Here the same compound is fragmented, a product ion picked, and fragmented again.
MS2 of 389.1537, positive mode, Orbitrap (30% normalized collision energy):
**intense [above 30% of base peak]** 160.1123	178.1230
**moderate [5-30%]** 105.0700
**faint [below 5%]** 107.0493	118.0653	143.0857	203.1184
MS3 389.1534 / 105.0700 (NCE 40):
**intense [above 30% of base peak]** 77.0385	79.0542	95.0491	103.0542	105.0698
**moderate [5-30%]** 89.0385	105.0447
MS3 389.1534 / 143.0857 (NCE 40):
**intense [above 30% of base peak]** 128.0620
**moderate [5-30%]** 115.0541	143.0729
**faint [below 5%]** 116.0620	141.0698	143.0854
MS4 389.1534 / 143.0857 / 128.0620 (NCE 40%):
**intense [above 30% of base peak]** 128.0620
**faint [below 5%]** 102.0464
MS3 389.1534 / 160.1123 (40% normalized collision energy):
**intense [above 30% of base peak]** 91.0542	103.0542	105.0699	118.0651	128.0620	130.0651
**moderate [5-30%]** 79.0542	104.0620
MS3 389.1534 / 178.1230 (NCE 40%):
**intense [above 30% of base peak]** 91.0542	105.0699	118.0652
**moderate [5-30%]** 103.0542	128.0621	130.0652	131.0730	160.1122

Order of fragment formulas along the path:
C20H25N2O4S+, minus C12H16N2O4S gives C8H9+
C20H25N2O4S+, minus C9H14N2O4S gives C11H11+, minus CH3 gives C10H8+
C20H25N2O4S+, minus C9H11NO4S gives C11H14N+
C20H25N2O4S+, minus C9H9NO3S gives C11H16NO+
{"adduct": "[M+H]+", "formula": "C20H24N2O4S", "smiles": "c1ccc(C2CN(C(=O)NCc3ccc(S(C)(=O)=O)cc3)CC(C)O2)cc1"}
